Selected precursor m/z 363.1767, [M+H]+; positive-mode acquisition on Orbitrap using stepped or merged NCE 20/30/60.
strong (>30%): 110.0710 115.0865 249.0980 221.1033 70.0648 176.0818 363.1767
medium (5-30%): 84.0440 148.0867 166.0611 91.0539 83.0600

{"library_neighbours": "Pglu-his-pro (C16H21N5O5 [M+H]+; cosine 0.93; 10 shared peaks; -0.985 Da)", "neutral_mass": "362.1703", "formula": "C16H22N6O4", "class": "Amino acids, peptides, and analogues", "smiles": "NC(=O)C1CCCN1C(=O)C(Cc1cnc[nH]1)NC(=O)C1CCC(=O)N1", "name": "protirelin", "reported_from": "Homo sapiens"}
